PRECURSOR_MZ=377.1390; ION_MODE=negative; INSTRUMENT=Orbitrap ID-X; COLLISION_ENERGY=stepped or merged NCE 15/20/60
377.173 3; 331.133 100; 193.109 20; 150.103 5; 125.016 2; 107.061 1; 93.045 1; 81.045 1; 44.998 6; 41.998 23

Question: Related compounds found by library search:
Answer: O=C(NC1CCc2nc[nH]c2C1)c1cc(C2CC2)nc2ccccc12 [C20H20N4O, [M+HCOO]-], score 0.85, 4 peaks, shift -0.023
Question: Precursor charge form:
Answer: [M+HCOO]-
Question: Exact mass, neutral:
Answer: 332.1404
Question: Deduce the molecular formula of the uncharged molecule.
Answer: C17H21ClN4O
Question: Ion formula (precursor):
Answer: C18H22ClN4O3-
Question: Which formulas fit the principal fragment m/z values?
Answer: 331.133 C17H20ClN4O-; 193.109 C9H13N4O-; 150.103 C8H12N3-; 41.998 CNO-
Question: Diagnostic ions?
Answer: 41.998 = cyanate
Question: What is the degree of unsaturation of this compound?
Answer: 9
Question: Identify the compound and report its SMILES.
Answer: CN1CCCC1c1cc(C(=O)NCCc2ccc(Cl)cc2)n[nH]1
